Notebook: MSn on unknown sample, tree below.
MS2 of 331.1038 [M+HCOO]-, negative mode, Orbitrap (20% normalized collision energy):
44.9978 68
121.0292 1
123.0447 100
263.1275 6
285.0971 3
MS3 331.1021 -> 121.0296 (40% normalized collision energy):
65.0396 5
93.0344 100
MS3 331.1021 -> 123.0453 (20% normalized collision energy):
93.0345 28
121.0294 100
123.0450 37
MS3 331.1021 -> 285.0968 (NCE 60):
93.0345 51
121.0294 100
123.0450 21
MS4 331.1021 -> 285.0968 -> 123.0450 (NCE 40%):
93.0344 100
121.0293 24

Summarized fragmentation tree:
C14H19O9- -(C7H14O7)-> C7H5O2-
C14H19O9- -(C7H12O7)-> C7H7O2-
C14H19O9- -(CH2O2)-> C13H17O7- -(C6H10O5)-> C7H7O2-
Formula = C13H18O7
Class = Organic oxygen compounds > Organooxygen compounds > Carbohydrates and carbohydrate conjugates
Smiles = c1cccc(OC2OC(CO)C(O)C(O)C2O)c1CO
Name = salicin
